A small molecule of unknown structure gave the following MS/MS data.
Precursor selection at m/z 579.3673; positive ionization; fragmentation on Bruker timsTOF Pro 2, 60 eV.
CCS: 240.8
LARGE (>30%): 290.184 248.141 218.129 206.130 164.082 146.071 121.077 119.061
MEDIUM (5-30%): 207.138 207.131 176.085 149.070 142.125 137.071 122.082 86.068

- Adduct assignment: [2M+H]+
- State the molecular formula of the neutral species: C16H23N3O2
- Resolved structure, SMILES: CC(C)N(C(=O)c1ccnc(C2CC2)n1)C1CCOCC1
